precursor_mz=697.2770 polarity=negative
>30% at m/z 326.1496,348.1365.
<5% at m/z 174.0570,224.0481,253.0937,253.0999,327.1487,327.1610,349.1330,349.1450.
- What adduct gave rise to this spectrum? [2M-H]-
- Suggest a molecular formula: C20H19N3O3
- Annotated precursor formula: C40H37N6O6-
- Write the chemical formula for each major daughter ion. 348.1365 C20H18N3O3-
- Connectivity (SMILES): Cc1cccc(Oc2cc(CNC(=O)c3cc[nH]c(=O)c3)ccn2)c1C
- Instrument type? Bruker timsTOF Pro 2
- Which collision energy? 40 eV
- Collision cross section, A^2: 253.7
